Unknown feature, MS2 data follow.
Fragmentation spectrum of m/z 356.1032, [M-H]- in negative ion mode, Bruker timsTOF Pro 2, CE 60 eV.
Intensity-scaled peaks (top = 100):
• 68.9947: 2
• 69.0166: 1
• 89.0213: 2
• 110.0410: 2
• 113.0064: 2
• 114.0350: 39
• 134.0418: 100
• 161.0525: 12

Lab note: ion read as [M-H]-, so M = 356.1032 + 1.0073 = 357.1105 Da.
Accurate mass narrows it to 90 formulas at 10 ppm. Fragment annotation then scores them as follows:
C17H19F3NO2P -0.2 ppm, 100%
C9H15F4N9S -0.7 ppm, 100%
C16H15F4N3O2 +1.2 ppm, 100%
C16H15F4N3O2 or C9H15F4N9S? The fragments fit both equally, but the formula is C16H15F4N3O2 (+1.2 ppm, RDBE 9).
Which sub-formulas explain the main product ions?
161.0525 C9H6FN2-, loss of C7H8F3NO2
134.0418 C5H6F2NO-, loss of C11H8F2N2O
Bond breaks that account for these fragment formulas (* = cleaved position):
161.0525 *c1ccn(-c2ccc(F)cc2)n1
Confirmed: c1cc(-n2ccc(CN3CC(C(=O)O)C(C(F)(F)F)C3)n2)ccc1F (C16H15F4N3O2).
